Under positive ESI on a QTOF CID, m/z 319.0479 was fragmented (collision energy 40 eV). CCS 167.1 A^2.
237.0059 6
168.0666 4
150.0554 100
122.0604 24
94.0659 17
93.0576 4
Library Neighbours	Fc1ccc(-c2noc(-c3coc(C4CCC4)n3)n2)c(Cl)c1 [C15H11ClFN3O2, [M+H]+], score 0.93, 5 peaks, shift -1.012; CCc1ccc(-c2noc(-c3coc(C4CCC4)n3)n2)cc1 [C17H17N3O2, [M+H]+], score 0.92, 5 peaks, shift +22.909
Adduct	[M+H]+
Neutral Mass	318.0398
Formula	C11H9F3N4O2S
Fragments	237.0059 C6H4F3N4OS+, 150.0554 C8H8NO2+, 122.0604 C7H8NO+
Smiles	O=C(Nc1nnc(C(F)(F)F)s1)c1coc(CC2CC2)n1
Name	2-(cyclopropylmethyl)-N-[5-(trifluoromethyl)-1,3,4-thiadiazol-2-yl]-1,3-oxazole-4-carboxamide
